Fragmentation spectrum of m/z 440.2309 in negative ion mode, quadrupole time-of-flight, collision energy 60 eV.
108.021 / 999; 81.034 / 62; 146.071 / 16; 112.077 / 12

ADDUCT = [M+HCOO]-
CANDIDATE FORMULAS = C22H29N5O2 (+1.4 ppm), C17H30ClN9 (+3.6 ppm), C17H29F4N5O (+4.7 ppm), C14H34ClN9S (-4.9 ppm); 36 CHNOPSFCl formulas within 10 ppm
FORMULA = C22H29N5O2
SMILES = O=C(Nc1cnn(Cc2ccccn2)c1)C1CCC(NC(=O)C2CCCC2)CC1
NAME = 4-cyclopentaneamido-N-{1-[(pyridin-2-yl)methyl]-1H-pyrazol-4-yl}cyclohexane-1-carboxamide
